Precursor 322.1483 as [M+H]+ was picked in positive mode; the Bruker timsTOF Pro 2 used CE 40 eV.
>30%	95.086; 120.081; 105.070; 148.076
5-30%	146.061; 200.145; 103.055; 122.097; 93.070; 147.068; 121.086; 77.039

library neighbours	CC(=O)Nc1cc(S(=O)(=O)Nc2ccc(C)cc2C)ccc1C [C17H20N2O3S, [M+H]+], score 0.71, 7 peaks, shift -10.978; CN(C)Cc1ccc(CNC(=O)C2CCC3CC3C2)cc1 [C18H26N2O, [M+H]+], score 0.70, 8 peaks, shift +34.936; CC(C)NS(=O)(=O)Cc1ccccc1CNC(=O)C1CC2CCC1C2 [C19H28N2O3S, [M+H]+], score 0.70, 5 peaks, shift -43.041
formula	C17H23NO3S
fragments	148.076 C9H10NO+, 146.061 C9H8NO+, 120.081 C8H10N+, 105.070 C8H9+, 95.086 C7H11+
groups	amide, sulfone, benzene ring
smiles	Cc1c(CS(C)(=O)=O)cccc1NC(=O)CC1=CCCCC1
